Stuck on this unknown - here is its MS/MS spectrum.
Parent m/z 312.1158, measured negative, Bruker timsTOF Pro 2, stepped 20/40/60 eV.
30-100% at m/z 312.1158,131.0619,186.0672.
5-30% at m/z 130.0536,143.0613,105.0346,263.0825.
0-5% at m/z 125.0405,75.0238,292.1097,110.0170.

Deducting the [M-H]- adduct from the precursor gives 312.1158 + 1.0073 = 313.1231 Da.
formula_candidates=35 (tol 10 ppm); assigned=C17H16FN3O2; error=+1.3 ppm; rdbe=11
Fragment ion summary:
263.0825 C16H11N2O2-, loss of CH4FN
186.0672 C10H8N3O-, loss of C7H7FO
143.0613 C9H7N2-, loss of C8H8FNO2
131.0619 C8H7N2-, loss of C9H8FNO2
130.0536 C8H6N2-, loss of C9H9FNO2
125.0405 C7H6FO-, loss of C10H9N3O
105.0346 C7H5O-, loss of C10H10FN3O
75.0238 C6H3-, loss of C11H12FN3O2
Correct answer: [nH]1c(CCNC(=O)c2ccc(OC)cc2F)nc2ccccc12 with formula C17H16FN3O2
